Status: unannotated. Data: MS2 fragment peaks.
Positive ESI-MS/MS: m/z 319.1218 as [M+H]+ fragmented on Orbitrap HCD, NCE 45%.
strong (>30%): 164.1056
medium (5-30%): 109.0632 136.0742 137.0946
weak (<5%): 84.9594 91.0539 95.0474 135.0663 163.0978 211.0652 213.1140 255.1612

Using [M+H]+, the arithmetic 319.1218 - 1.0073 gives 318.1145 Da for M.
My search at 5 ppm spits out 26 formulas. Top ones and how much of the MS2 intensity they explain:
C10H19ClN8S +1.0 ppm, 95%
C15H18N4O2S -1.6 ppm, 99%
C12H16F2N4O4 +1.8 ppm, 96%
C13H12F2N8 -2.4 ppm, 96%
C7H17ClF2N8O2 +4.5 ppm, 90%
C15H18N4O2S and C13H12F2N8 tie on the fragments. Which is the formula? C15H18N4O2S (-1.6 ppm, RDBE 9).
Fragment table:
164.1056 C8H12N4+, loss of C7H7O2S
137.0946 C7H11N3+, loss of C8H8NO2S
136.0742 C6H8N4+, loss of C9H11O2S
109.0632 C5H7N3+, loss of C10H12NO2S
91.0539 C7H7+, loss of C8H12N4O2S; benzyl/tropylium
Which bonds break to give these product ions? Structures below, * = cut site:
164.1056 *Nc1cnc(N2CCCC2)nc1
91.0539 *Cc1ccccc1
With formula C15H18N4O2S, the structure that explains the spectrum is O=S(=O)(Cc1ccccc1)Nc1cnc(N2CCCC2)nc1.
